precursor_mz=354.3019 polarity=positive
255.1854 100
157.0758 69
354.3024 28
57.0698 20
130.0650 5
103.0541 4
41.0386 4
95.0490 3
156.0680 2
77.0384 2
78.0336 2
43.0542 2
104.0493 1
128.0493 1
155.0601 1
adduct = [M]+
formula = C24H38N2+
name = 1,1'-diheptyl-4,4'-bipyridinium
smiles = CCCCCCC[n+]1ccc(-c2cc[n+](CCCCCCC)cc2)cc1
instrument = Orbitrap ID-X, MSn scans merged into one pseudo-MS2
collision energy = stepped or merged NCE 20/40/45/60
